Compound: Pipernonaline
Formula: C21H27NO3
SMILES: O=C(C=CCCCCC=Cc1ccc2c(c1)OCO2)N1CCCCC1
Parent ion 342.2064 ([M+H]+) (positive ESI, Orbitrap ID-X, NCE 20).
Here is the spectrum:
+++ (over 30%) | 86.0964,229.1227,342.2068
++ (5 to 30%) | 135.0443
+ (up to 5%) | 98.0965,112.0758,199.1121,220.1703
